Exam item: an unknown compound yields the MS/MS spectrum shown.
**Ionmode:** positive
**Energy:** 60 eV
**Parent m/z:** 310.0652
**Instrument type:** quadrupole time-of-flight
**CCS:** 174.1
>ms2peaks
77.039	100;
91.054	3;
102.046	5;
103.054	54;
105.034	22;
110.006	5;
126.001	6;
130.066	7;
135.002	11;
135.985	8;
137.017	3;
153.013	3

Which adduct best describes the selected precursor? [M+H]+. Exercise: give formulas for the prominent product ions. 137.017 C6H5N2S+, 135.985 C6H2NOS+, 135.002 C6H3N2S+, 130.066 C9H8N+, 77.039 C6H5+. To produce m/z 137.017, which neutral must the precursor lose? C10H7NO2. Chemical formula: C16H11N3O2S. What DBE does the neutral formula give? 13. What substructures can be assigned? benzene ring; thiophene; pyrimidine. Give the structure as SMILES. O=c1c2sccc2ncn1Cc1cc(-c2ccccc2)on1.
